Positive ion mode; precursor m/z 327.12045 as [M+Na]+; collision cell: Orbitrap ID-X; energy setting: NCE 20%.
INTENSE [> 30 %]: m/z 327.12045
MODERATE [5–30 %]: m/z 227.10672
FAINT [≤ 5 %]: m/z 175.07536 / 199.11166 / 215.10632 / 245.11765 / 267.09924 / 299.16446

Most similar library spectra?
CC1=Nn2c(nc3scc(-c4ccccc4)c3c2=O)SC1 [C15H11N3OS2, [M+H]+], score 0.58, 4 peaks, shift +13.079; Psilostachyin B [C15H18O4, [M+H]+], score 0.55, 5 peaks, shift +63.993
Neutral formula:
C17H20O5
Neutral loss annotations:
C2H4O2 (acetic acid) to 267.09924
Biosynthetic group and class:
Terpenoids / Sesquiterpenoids / Eremophilane sesquiterpenoids
Molecular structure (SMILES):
CC(=O)OC1c2c(C)coc2C(=O)C23OC2CCC(C)C13C
Name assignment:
1,10-Epoxydecompositin
Which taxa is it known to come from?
Senecio lopezii, Kleinia grandiflora, Euryops linifolius
